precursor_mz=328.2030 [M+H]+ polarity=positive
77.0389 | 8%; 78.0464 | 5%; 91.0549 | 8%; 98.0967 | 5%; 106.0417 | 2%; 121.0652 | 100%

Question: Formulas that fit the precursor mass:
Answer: C16H26FN3O3 (-0.3 ppm), C17H30NO3P (-1.9 ppm), C19H25N3O2 (+3.2 ppm), C13H27F2N3O4 (-3.8 ppm); 27 CHNOPSFCl formulas within 10 ppm
Question: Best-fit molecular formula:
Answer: C19H25N3O2
Question: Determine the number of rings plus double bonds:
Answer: 9
Question: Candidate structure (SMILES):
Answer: COc1ccc(CCC(=O)N2CCCCC2Cn2cccn2)cc1
Question: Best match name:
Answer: 3-(4-methoxyphenyl)-1-{2-[(1H-pyrazol-1-yl)methyl]piperidin-1-yl}propan-1-one
Question: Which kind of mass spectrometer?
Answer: Bruker timsTOF Pro 2
Question: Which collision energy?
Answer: 60 eV
Question: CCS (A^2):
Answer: 173.7
